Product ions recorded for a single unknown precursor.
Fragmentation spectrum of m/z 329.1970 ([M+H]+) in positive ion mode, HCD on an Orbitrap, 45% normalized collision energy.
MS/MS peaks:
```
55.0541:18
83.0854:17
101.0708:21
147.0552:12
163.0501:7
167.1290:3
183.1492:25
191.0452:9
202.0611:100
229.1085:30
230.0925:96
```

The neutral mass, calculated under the [M+H]+ assumption, is 329.1970 - 1.0073 = 328.1897 Da.
16 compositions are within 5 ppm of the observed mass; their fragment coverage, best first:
C18H24N4O2 -0.6 ppm, 97%
C9H26FN8O2P -1.0 ppm, 83%
C10H26ClFN8O -1.5 ppm, 83%
Best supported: C18H24N4O2, mass error -0.6 ppm, RDBE 9.
Observed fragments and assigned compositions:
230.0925 C12H12N3O2+, loss of C6H13N
229.1085 C12H13N4O+, loss of C6H12O
202.0611 C10H8N3O2+, loss of C8H17N
183.1492 C10H19N2O+, loss of C8H6N2O
101.0708 C4H9N2O+, loss of C14H16N2O
The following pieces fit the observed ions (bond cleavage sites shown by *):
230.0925 *CCCNC(=O)c1nc(=O)c2ccccc2[nH]1
202.0611 *CNC(=O)c1nc(=O)c2ccccc2[nH]1
183.1492 *C(=O)NCCCNC1CCCCC1
101.0708 *NCCCNC(*)=O
Compound: N(CCCNC(=O)c1nc(=O)c2ccccc2[nH]1)C1CCCCC1; Formula: C18H24N4O2
